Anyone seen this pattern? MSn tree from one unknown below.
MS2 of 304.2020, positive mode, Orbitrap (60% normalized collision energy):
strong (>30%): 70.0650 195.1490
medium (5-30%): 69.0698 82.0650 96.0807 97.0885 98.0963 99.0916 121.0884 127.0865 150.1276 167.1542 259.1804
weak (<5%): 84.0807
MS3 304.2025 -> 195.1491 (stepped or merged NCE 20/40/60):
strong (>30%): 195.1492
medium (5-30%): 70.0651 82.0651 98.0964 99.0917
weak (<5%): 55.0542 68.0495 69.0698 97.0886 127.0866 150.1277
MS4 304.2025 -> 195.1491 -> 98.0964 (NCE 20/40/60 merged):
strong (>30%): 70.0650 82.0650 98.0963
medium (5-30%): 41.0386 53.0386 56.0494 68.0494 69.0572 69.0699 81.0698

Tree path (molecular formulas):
C17H26N3O2+ -(C6H7NO)-> C11H19N2O+ -(C5H7NO)-> C6H12N+
ADDUCT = [M+H]+
FORMULA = C17H25N3O2
SMILES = Cc1cnccc1OCC1CCN(C2CCCNC2=O)CC1
